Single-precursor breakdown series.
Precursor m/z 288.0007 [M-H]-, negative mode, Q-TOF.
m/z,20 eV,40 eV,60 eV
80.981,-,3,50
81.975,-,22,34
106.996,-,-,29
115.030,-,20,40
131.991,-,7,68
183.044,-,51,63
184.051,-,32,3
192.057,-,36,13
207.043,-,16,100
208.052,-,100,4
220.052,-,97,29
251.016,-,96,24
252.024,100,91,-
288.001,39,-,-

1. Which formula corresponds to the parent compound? C13H8ClN3OS
2. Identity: 2-[2-(5-chlorothiophen-2-yl)ethenyl]-3H,4H-pyrido[3,4-d]pyrimidin-4-one
3. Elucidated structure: O=c1[nH]c(C=Cc2ccc(Cl)s2)nc2cnccc12
